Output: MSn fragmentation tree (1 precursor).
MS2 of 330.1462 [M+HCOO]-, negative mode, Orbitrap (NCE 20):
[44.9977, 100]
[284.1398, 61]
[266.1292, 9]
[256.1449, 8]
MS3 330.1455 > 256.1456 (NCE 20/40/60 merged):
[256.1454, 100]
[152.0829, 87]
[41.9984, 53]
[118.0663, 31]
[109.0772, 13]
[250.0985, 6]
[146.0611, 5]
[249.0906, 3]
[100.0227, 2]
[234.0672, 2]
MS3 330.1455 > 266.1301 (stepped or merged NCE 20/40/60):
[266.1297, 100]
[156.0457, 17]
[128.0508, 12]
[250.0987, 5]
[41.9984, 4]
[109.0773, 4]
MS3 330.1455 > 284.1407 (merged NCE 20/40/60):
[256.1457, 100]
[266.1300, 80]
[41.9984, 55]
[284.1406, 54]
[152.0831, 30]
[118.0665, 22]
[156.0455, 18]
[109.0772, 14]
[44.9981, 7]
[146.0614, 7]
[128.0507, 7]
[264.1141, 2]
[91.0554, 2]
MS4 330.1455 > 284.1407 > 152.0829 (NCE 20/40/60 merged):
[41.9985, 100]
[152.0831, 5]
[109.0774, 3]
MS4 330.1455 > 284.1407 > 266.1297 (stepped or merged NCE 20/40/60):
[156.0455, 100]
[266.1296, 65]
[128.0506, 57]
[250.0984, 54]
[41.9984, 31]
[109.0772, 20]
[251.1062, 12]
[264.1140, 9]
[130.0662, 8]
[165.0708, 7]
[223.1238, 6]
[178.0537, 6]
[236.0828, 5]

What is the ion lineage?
C17H20N3O4- -(C2H2O3)-> C15H18N3O-
C17H20N3O4- -(CH4O3)-> C16H16N3O-
C17H20N3O4- -(CH2O2)-> C16H18N3O2- -(C9H8O)-> C7H10N3O-
C17H20N3O4- -(CH2O2)-> C16H18N3O2- -(H2O)-> C16H16N3O-
- Predicted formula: C16H19N3O2
- Structure, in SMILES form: CCc1nn(C)cc1C(=O)NC1c2ccccc2CC1O
